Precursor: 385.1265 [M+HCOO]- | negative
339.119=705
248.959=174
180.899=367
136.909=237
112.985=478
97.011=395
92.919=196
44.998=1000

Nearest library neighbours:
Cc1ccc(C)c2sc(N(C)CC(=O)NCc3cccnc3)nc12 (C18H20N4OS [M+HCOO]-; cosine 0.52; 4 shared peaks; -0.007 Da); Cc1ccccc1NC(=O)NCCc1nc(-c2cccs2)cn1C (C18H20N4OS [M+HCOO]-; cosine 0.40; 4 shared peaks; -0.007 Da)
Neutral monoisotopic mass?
340.1279
Assigned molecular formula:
C16H24N2O2S2
What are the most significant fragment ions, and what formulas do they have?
339.119 C16H23N2O2S2-
Neutral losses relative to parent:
CH2O2 (formic acid from the adduct) to 339.119
SMILES:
C1COCCC1(CNC(=O)c1cc(C)cs1)N1CCSCC1
Instrument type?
Orbitrap ID-X
Which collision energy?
merged NCE 15/20/60
